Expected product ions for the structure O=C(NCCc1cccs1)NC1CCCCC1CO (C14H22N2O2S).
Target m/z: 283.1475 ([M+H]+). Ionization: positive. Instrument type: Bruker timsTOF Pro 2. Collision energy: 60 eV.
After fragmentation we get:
#1 111.0271 [1.000] C6H7S+
#2 95.0863 [0.850] C7H11+
#3 77.0393 [0.317] C6H5+
#4 93.0707 [0.205] C7H9+
#5 67.0553 [0.101] C5H7+
#6 78.0475 [0.070] C6H6+
#7 79.0549 [0.059] C6H7+
#8 80.0632 [0.055] C6H8+
#9 85.0111 [0.040] C4H5S+
#10 112.1128 [0.035] C7H14N+
#11 91.0543 [0.030] C7H7+
#12 109.0118 [0.023] C6H5S+
